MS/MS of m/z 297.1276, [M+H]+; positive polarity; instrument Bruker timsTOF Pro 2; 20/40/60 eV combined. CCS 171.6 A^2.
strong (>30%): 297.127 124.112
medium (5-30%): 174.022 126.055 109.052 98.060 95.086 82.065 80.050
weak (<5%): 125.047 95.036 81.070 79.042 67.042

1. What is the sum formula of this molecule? C14H20N2O3S
2. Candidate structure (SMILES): COc1cncc(S(=O)(=O)N2CC3CCCCC3C2)c1
3. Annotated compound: (3aR,7aS)-2-[(5-methoxypyridin-3-yl)sulfonyl]-octahydro-1H-isoindole
